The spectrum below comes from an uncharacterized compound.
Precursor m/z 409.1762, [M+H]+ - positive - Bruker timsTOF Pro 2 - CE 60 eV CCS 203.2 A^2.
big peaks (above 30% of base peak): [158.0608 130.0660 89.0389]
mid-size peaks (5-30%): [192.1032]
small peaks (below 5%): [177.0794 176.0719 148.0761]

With [M+H]+ as the ion type, we get M = 409.1762 - 1.0073 = 408.1689.
10 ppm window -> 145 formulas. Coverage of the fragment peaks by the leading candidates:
C16H24N8O3S -0.7 ppm, 100%
C23H24N2O5 +1.0 ppm, 100%
C20H25FN2O6 -1.8 ppm, 100%
C13H22F2N8O5 +2.0 ppm, 100%
Candidate C23H24N2O5 preferred (+1.0 ppm, RDBE 13); candidates such as C16H24N8O3S achieve the same coverage only with more heteroatom kinds.
Identify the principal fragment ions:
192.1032 C11H14NO2+, loss of C12H11NO3
177.0794 C10H11NO2+, loss of C13H14NO3
176.0719 C10H10NO2+, loss of C13H15NO3
158.0608 C10H8NO+, loss of C13H17NO4
130.0660 C9H8N+, loss of C14H17NO5
89.0389 C7H5+, loss of C16H20N2O5
Final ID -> COc1cc2c(cc1OC)C(CC(=O)O)N(C(=O)c1cc3ccccc3n1C)CC2 | C23H24N2O5
